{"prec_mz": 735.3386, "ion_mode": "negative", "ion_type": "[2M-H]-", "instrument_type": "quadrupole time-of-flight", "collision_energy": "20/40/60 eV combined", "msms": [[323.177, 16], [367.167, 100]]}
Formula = C21H24N2O4
Fragments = 367.167 C21H23N2O4-, 323.177 C20H23N2O2-
Smiles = CC1(C(=O)Nc2ccc(O)c(C(=O)O)c2)CCN(Cc2ccccc2)CC1
